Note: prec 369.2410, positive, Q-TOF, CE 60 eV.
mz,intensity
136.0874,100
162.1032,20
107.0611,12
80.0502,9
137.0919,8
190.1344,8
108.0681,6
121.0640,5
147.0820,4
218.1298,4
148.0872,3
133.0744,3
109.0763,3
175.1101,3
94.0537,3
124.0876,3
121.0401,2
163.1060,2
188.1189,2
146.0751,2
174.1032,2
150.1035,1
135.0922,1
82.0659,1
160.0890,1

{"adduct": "[M+H]+", "neutral_mass": "368.2325", "candidate_formulas": "C12H30ClFN10 (+2.7 ppm), C20H28N6O (+3.4 ppm), C19H32N2O5 (+7.1 ppm); 35 CHNOPSFCl formulas within 10 ppm", "formula": "C20H28N6O", "smiles": "CCCNC(=O)c1ccc(NC2CCN(c3cc(CC)ncn3)CC2)nc1"}
